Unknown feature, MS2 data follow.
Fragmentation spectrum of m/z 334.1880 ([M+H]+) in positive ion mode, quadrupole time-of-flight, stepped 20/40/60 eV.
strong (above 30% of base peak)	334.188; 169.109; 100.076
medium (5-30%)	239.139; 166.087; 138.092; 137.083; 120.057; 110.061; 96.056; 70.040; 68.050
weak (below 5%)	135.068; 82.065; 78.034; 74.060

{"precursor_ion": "C16H24N5O3+", "fragments": "169.109 C7H13N4O+, 138.092 C8H12NO+, 137.083 C6H9N4+, 120.057 C6H6N3+, 110.061 C6H8NO+, 100.076 C5H10NO+, 70.040 C2H4N3+, 68.050 C4H6N+", "formula": "C16H23N5O3", "rdbe": "8", "smiles": "CCc1noc(CC)c1CC(=O)N1CC(OC)CC1c1ncn[nH]1"}
